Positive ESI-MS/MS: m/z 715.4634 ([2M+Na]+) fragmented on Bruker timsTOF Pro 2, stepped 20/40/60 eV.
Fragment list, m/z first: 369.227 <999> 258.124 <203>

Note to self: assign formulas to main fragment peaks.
258.124 C14H16N3O2+
Propose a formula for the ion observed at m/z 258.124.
C14H16N3O2+
Based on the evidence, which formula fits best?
C19H30N4O2
What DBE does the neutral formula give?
7
Name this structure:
1-cyclohexyl-N-{[(2R,3S)-2-(1-methyl-1H-imidazol-2-yl)oxolan-3-yl]methyl}azetidine-3-carboxamide
Top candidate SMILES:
Cn1ccnc1C1OCCC1CNC(=O)C1CN(C2CCCCC2)C1
